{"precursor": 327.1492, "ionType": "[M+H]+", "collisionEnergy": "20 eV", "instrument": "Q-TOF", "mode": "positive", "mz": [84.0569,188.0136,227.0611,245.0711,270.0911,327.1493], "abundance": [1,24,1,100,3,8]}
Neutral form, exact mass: 326.1413. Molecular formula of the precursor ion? C14H23N4O3S+. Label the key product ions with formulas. 245.0711 C8H13N4O3S+. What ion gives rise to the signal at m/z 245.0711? C8H13N4O3S+. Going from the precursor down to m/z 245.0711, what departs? C6H10. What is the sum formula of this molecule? C14H22N4O3S. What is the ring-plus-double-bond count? 6. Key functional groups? amide, sulfone. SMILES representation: Cc1nnc(S(=O)(=O)CC(=O)NC2CC2)n1C1CCCCC1.
